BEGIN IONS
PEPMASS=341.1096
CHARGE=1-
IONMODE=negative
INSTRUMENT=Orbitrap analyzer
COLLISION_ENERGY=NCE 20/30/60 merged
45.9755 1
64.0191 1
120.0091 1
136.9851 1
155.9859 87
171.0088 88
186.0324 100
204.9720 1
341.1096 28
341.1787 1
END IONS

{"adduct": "[M-H]-", "formula": "C16H23ClN2O2S", "smiles": "COc1cc(NC(=S)NC2CCCCCC2)c(OC)cc1Cl"}
